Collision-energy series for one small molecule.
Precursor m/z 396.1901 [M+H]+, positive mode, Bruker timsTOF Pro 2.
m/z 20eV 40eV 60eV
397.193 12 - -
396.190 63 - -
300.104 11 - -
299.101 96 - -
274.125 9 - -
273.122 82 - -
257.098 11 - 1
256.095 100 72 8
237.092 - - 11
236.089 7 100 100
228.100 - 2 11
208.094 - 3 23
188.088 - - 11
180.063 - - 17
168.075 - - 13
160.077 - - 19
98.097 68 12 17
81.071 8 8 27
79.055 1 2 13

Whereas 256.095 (C13H13F3NO+) is the most intense fragment under gentle conditions, 236.089 (C13H12F2NO+) prevails under harsh ones.
formula: C20H24F3N3O2
smiles: CC12CC(CN1C(=O)NC(CN1CCCC1=O)c1cccc(C(F)(F)F)c1)C2
